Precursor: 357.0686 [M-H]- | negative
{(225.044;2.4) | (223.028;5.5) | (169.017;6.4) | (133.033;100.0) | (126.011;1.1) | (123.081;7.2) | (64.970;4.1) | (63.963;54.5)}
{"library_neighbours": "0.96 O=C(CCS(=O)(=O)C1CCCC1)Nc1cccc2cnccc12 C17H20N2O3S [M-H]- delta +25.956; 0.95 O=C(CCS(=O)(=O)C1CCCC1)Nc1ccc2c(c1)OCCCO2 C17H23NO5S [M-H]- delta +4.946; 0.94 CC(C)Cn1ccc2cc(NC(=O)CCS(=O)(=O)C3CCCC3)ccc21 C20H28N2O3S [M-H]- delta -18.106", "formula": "C15H19ClN2O4S", "fragments": "169.017 C7H6ClN2O-; 133.033 C5H9O2S-; 63.963 O2S-", "rdbe": "7", "groups": "amide, sulfone, benzene ring, aryl chloride", "smiles": "NC(=O)c1cc(NC(=O)CCS(=O)(=O)C2CCCC2)ccc1Cl", "instrument": "Bruker timsTOF Pro 2", "collision_energy": "40 eV", "ccs": "181.6"}
